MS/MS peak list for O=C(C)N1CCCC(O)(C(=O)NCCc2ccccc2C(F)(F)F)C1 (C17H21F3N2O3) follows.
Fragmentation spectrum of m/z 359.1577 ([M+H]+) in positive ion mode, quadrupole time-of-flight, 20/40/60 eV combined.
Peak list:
strong [>30%] | 317.1478 [C15H20F3N2O2+]; 359.1582 [C17H22F3N2O3+]; 84.0817 [C5H10N+]; 150.0719 [C9H9FN+]; 100.0762 [C5H10NO+]
medium [5-30%] | 299.1373 [C15H18F3N2O+]; 110.0606 [C6H8NO+]; 133.0454; 153.0516; 190.0844 [C9H11F3N+]; 142.0869 [C7H12NO2+]; 152.0713; 173.0578 [C9H8F3+]; 170.0783; 126.0919 [C7H12NO+]
weak [<5%] | 130.0657
CCS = 174.3
